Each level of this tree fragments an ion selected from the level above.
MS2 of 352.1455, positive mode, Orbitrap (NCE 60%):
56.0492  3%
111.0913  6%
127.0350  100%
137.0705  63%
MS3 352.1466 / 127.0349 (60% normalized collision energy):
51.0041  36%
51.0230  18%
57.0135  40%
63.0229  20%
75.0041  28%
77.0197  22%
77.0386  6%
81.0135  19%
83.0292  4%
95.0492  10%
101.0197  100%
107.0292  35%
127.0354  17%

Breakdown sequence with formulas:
C17H20F2N3O3+, minus C10H15N3O3 gives C7H5F2+
Which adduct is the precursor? [M+H]+
What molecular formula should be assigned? C17H19F2N3O3
Can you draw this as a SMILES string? Cc1nn(C)c(C)c1C(=O)N(CCC(=O)O)Cc1ccc(F)c(F)c1
